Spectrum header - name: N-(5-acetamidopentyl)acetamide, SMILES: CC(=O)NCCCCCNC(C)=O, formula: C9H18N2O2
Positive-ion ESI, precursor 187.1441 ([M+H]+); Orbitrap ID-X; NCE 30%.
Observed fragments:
60.0442 60; 69.0696 75; 72.0441 260; 86.0961 999; 128.1067 787; 145.1334 565
